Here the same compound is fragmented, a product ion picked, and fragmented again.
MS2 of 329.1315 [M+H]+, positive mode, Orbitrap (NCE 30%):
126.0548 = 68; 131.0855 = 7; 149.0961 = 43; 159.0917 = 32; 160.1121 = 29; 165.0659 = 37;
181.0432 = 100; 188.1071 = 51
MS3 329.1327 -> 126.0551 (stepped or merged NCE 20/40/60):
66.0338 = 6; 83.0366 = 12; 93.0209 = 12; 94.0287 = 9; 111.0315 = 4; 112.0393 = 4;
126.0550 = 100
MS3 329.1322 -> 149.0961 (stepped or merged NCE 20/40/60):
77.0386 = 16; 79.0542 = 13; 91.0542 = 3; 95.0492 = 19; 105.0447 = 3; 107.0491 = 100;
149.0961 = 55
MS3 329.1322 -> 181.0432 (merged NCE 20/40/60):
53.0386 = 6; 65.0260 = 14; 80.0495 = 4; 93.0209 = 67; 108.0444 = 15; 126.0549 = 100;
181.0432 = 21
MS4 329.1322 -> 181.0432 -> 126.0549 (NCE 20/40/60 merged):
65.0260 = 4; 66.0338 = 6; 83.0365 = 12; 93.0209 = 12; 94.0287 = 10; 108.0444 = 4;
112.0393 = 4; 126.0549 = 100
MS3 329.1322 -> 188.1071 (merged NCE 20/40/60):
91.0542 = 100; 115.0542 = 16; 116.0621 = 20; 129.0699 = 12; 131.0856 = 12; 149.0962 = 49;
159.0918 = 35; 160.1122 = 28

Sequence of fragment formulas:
C18H21N2O2S+ -(C8H8N2OS)-> C10H13O+
C18H21N2O2S+ -(C10H12O)-> C8H9N2OS+
Formula: C18H20N2O2S
Smiles: COc1cccc(N(C)C(=S)Oc2ccc3c(c2)CCCC3)n1
Name: Liranaftate
